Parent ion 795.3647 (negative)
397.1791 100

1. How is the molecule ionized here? [2M-H]-
2. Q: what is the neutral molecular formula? C23H22N6O
3. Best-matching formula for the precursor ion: C46H43N12O2-
4. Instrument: Bruker timsTOF Pro 2
5. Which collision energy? 40 eV
6. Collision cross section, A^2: 280.6
